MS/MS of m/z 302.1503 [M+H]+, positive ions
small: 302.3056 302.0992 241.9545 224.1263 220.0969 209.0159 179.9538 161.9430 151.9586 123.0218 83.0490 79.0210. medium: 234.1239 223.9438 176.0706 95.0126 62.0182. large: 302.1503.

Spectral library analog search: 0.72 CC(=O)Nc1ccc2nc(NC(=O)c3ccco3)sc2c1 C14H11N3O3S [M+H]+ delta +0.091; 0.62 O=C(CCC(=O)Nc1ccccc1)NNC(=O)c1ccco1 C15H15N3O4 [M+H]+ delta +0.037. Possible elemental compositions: C9H19N9OS (-1.0 ppm), C16H19N3O3 (+1.3 ppm), C13H23ClF3NO (+3.3 ppm); 16 CHNOPSFCl formulas within 5 ppm. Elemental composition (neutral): C16H19N3O3. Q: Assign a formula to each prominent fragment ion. 234.1239 C12H16N3O2+; 176.0706 C10H10NO2+; 95.0126 C5H3O2+. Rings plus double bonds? 9. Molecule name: 4-[(3-cyclopropyl-1,2,4-oxadiazol-5-yl)methyl]-1-(furan-2-carbonyl)piperidine. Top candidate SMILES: c1(C2CC2)noc(CC2CCN(C(=O)c3ccco3)CC2)n1. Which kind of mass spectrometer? Orbitrap ID-X. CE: 20% (normalized).
